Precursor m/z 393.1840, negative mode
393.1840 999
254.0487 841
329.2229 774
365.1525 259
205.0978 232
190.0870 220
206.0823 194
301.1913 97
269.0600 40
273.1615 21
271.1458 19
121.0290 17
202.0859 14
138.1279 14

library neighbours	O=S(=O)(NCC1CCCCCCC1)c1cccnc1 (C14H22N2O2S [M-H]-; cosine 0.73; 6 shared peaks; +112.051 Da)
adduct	[M-H]-
neutral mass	394.1926
formula	C20H30N2O4S
fragments	365.1525 C18H25N2O4S-, 269.0600 C11H13N2O4S-, 254.0487 C11H12NO4S-, 190.0870 C11H12NO2-
smiles	CCCCC(NS(=O)(=O)c1ccc(C(=O)N2CCOCC2)cc1)C1CCC1
name	N-(1-cyclobutylpentyl)-4-(morpholine-4-carbonyl)benzene-1-sulfonamide
instrument	Bruker timsTOF Pro 2
collision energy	40 eV
ccs	201.0
